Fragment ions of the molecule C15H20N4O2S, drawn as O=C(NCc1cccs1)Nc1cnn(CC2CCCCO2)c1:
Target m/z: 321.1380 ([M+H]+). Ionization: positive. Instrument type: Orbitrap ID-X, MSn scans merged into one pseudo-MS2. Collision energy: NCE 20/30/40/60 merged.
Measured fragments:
DOMINANT (over 30%)	81.0697; 97.0104; 152.1055; 208.1081; 237.1347; 321.1379
INTERMEDIATE (5 to 30%)	43.0178; 44.9794; 53.0385; 54.0337; 55.0542; 79.0541; 81.0446; 82.0524; 99.0803; 110.0347; 137.0820; 151.0977; 220.1081
MINOR (up to 5%)	139.0613
